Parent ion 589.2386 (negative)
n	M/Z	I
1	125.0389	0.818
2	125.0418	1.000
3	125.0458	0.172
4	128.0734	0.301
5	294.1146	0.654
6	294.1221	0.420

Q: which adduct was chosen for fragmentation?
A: [2M-H]-
Q: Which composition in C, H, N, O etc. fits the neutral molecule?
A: C15H18FNO4
Q: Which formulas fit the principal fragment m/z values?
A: 294.1146 C15H17FNO4-; 128.0734 C6H10NO2-
Q: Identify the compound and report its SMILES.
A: Cc1ccc(F)c(OCC(=O)N2CCC(C(=O)O)CC2)c1
Q: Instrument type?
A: Bruker timsTOF Pro 2
Q: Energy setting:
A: 60 eV
Q: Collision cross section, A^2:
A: 240.0
